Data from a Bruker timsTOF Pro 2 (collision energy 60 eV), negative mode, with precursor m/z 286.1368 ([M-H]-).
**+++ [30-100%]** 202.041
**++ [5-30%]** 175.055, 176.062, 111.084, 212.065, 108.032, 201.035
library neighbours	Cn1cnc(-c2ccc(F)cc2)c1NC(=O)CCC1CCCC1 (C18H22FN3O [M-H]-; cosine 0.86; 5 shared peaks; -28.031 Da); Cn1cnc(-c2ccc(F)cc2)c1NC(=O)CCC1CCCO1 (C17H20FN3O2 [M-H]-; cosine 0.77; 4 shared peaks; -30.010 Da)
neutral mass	287.1434
formula	C16H18FN3O
fragments	212.065 C12H7FN3-, 176.062 C9H7FN3-, 108.032 C5H4N2O-
smiles	Cn1cnc(-c2ccc(F)cc2)c1NC(=O)C1CCCC1
